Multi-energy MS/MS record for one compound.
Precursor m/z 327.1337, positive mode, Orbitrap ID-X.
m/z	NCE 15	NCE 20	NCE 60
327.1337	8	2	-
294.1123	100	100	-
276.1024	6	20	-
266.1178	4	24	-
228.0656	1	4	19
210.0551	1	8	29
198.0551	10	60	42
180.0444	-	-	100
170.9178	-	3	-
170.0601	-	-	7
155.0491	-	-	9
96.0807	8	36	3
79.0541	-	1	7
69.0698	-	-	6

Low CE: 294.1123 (C18H16NO3+) most intense. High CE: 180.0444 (C12H6NO+) most intense.
- In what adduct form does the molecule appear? [M+H]+
- Major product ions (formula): 294.1123 C18H16NO3+; 276.1024 C18H14NO2+; 266.1178 C17H16NO2+; 210.0551 C13H8NO2+; 198.0551 C12H8NO2+; 180.0444 C12H6NO+; 96.0807 C6H10N+
- Candidate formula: C18H18N2O4
- Any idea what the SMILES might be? O=C(CCCCCN1C(=O)c2cccc3cccc(c23)C1=O)NO
- Structure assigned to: scriptaid
